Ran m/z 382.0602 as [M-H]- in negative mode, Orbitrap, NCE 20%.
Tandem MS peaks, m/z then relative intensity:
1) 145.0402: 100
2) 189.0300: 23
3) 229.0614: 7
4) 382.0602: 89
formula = C19H14ClN3O4
fragments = 229.0614 C12H9N2O3-; 189.0300 C9H5N2O3-; 145.0402 C8H5N2O-
rdbe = 14
smiles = O=C(OC1CCN(c2ccccc2Cl)C1=O)c1n[nH]c(=O)c2ccccc12
